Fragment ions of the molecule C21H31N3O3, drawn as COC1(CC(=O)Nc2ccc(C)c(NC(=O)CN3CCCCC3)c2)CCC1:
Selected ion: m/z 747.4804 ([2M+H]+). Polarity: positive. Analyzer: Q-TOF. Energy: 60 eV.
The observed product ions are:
374.244:100 342.218:72 98.097:36 98.110:12 274.156:8 99.107:6 324.209:3
CCS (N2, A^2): 275.8
